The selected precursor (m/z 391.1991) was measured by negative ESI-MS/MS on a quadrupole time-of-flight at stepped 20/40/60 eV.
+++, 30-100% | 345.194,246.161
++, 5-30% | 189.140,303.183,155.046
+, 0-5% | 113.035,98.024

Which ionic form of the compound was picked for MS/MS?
[M+HCOO]-
Candidate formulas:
C18H26N4O3 (+1.2 ppm), C16H28F2N4S (+1.8 ppm), C16H25F3N4O (+8.2 ppm); 28 CHNOPSFCl formulas within 10 ppm
MolecularFormula:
C18H26N4O3
Determine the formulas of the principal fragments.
345.194 C18H25N4O3-, 303.183 C16H23N4O2-, 246.161 C14H20N3O-, 189.140 C12H17N2-, 155.046 C6H7N2O3-, 113.035 C4H5N2O2-
What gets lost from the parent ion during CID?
CH2O2 (formic acid from the adduct) to 345.194
Structural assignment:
CC(=O)NCC(=O)NCC(=O)Nc1cccc(N2CCCCCC2)c1
